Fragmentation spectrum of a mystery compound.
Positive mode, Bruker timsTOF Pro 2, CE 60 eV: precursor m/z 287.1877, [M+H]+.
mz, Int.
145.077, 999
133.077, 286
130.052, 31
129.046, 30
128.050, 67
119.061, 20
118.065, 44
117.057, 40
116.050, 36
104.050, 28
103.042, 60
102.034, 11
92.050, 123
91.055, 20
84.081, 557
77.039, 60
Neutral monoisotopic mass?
286.1794
Assign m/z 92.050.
C6H6N+
Determine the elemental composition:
C16H22N4O
rdbe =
8
Assigned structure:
CN(Cc1nc2ccccc2n1C)C(=O)C1CCCCN1
